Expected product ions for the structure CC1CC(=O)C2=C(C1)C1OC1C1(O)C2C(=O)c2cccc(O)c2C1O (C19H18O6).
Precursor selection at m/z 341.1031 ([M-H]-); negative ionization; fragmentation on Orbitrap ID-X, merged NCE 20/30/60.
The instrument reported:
**intermediate (5-30%)** 145.0294 [C9H5O2-], 149.0244 [C8H5O3-], 175.0762 [C11H11O2-], 253.0496 [C15H9O4-], 261.0545 [C17H9O3-], 277.0856 [C18H13O3-], 294.0885 [C18H14O4-]
**dominant (>30%)** 191.0711 [C11H11O3-], 279.1013 [C18H15O3-], 295.0960 [C18H15O4-], 323.0905 [C19H15O5-], 341.1007 [C19H17O6-]
